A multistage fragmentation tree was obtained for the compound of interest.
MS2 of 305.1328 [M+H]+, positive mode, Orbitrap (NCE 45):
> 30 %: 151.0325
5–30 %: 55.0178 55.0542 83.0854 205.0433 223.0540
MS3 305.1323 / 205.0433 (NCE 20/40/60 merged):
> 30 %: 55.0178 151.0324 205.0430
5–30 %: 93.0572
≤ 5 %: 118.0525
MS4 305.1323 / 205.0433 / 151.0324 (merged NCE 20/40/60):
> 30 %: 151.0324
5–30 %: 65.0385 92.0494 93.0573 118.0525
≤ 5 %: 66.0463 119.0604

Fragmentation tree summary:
C16H21N2O2S+, minus C6H12O gives C10H9N2OS+, minus C3H2O gives C7H7N2S+
{"formula": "C16H20N2O2S", "smiles": "O=C(O)CCSc1nc2ccccc2n1C1CCCCC1"}
